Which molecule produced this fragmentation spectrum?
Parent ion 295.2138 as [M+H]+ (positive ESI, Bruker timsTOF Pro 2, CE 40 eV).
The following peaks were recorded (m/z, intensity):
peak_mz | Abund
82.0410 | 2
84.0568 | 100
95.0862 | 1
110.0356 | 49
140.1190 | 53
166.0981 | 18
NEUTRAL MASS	294.2056
FORMULA	C15H26N4O2
GROUPS	urea, pyrazole
SMILES	c1cc(NC(=O)NC(C)C2CCOCC2)n(CCCC)n1
